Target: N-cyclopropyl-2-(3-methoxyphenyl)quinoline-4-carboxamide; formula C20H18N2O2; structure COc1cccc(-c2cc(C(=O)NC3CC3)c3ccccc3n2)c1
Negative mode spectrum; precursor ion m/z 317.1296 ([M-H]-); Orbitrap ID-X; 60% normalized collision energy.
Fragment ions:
strong (>30%): 190.0654 218.0599 219.0675 234.0914
medium (5-30%): 44.9976
